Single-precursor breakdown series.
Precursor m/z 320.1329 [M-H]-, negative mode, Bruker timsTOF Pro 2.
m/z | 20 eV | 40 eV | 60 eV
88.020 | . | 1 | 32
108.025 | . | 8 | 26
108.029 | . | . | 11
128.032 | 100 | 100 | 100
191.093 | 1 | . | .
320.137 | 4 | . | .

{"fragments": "128.032 C6H4F2N-; 108.025 C6H3FN-; 88.020 C6H2N-", "formula": "C15H17F2N5O", "smiles": "C1CCC(NC(=O)Nc2cccc(F)c2F)c2nc(CC)nn21", "name": "1-(2,3-difluorophenyl)-3-{2-ethyl-5H,6H,7H,8H-[1,2,4]triazolo[1,5-a]pyridin-8-yl}urea"}
